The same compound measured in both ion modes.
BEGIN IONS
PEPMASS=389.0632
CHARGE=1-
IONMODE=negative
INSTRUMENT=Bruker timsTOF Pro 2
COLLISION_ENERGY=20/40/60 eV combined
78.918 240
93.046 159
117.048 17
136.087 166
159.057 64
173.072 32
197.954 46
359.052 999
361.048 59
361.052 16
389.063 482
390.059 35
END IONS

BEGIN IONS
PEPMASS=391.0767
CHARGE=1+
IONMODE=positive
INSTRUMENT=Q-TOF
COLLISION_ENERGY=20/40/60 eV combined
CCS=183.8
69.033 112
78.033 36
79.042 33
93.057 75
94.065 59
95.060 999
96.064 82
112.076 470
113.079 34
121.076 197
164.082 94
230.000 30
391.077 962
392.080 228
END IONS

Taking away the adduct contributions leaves 390.0705 from 389.0632 as [M-H]-; 390.0694 from 391.0767 as [M+H]+.
Formula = C17H19BrN4O2
Fragments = from the [M-H]- precursor, 359.052 C16H16BrN4O-; 159.057 C9H7N2O-; 136.087 C7H10N3-; 93.046 C5H5N2-; 78.918 Br-
Smiles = O=C(NCCNc1ccncc1)C1CCOC1c1cncc(Br)c1
